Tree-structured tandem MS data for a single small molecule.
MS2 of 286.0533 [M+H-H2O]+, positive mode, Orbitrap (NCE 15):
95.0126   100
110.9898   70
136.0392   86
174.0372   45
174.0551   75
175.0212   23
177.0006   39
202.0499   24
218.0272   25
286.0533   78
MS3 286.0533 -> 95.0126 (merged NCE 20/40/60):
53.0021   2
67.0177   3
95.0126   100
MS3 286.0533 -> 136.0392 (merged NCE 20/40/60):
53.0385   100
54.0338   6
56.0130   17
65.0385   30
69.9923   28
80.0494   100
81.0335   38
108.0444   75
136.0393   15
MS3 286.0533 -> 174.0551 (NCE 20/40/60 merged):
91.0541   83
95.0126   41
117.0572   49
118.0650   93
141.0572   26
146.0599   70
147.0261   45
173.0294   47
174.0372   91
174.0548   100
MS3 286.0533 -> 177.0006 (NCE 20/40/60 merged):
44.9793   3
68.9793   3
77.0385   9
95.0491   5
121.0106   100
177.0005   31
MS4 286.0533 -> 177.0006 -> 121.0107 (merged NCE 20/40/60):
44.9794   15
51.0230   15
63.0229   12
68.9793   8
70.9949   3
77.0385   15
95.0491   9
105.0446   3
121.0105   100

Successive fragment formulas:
C15H12NO3S+ -(C10H9NOS)-> C5H3O2+
C15H12NO3S+ -(C8H6OS)-> C7H6NO2+
C15H12NO3S+ -(C5H4OS)-> C10H8NO2+
C15H12NO3S+ -(C6H7NO)-> C9H5O2S+ -(C2O2)-> C7H5S+
formula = C15H13NO4S
smiles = O=C(NCC(O)c1ccc(-c2cccs2)o1)c1ccco1
name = N-{2-hydroxy-2-[5-(thiophen-2-yl)furan-2-yl]ethyl}furan-2-carboxamide
